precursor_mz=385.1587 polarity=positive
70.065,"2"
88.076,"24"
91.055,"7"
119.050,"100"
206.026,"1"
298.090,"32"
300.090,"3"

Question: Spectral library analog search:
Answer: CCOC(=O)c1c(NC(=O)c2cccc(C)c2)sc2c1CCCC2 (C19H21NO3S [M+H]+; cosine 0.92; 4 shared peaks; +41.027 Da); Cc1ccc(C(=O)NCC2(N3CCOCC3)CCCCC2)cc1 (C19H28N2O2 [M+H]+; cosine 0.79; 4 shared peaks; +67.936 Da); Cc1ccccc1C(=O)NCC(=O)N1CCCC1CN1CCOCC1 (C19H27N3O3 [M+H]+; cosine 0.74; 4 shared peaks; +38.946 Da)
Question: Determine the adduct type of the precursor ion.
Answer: [M+H]+
Question: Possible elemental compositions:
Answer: C21H24N2O3S (+1.7 ppm), C20H29ClO3S (-3.0 ppm), C21H27ClF2S (+6.3 ppm); 112 CHNOPSFCl formulas within 10 ppm
Question: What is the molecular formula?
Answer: C21H24N2O3S
Question: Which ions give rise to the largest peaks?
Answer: 298.090 C17H16NO2S+; 119.050 C8H7O+; 91.055 C7H7+; 88.076 C4H10NO+
Question: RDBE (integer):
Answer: 11
Question: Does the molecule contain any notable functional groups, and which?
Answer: amide, benzene ring, morpholine, thiophene
Question: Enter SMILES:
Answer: C1COCCN1C(=O)c1c(NC(=O)c2ccc(C)cc2)sc2c1CCCC2
Question: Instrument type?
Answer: Bruker timsTOF Pro 2
Question: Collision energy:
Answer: 40 eV
Question: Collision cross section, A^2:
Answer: 195.3
